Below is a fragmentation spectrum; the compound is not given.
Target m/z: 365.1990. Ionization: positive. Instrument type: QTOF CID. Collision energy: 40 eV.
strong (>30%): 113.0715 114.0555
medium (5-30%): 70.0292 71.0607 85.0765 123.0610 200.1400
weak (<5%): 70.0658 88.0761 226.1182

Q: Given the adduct [M+H]+, what is the neutral mass? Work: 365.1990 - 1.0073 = 364.1917 Da.
Formula: C18H25FN4O3, +1.8 ppm, RDBE 8 (one of 47 candidates at 10 ppm).
Assigned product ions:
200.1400 C9H18N3O2+, loss of C9H8FNO
123.0610 C8H8F+, loss of C10H18N4O3
114.0555 C5H8NO2+, loss of C13H18FN3O
113.0715 C5H9N2O+, loss of C13H17FN2O2
70.0292 C3H4NO+, loss of C15H22FN3O2
Fragment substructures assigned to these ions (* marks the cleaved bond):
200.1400 *N1CCN(C(=O)N2CCOCC2)CC1
123.0610 *Cc1ccc(C)c(F)c1
114.0555 *C(=O)N1CCOCC1
Confirmed: Cc1ccc(CNC(=O)N2CCN(C(=O)N3CCOCC3)CC2)cc1F (C18H25FN4O3).
